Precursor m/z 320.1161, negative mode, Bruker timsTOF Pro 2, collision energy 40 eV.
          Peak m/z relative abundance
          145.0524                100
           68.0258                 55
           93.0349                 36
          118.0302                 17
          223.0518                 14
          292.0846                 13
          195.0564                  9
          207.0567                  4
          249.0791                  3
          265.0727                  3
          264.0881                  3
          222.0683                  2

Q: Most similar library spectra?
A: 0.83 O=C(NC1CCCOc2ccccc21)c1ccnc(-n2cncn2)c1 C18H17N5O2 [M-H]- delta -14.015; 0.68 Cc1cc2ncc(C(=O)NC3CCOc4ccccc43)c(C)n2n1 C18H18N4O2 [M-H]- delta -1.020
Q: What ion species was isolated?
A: [M-H]-
Q: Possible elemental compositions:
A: C17H15N5O2 (+2.5 ppm), C9H20ClN9S (-5.3 ppm), C16H19NO6 (+6.7 ppm), C10H20N5O5P (+9.9 ppm); 45 CHNOPSFCl formulas within 10 ppm
Q: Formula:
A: C17H15N5O2
Q: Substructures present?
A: amide, benzene ring, pyridine
Q: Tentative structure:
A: c1(C(=O)NC2CCOc3ccccc32)ccnc(-n2cncn2)c1
Q: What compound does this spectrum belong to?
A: N-(3,4-dihydro-2H-1-benzopyran-4-yl)-2-(1H-1,2,4-triazol-1-yl)pyridine-4-carboxamide
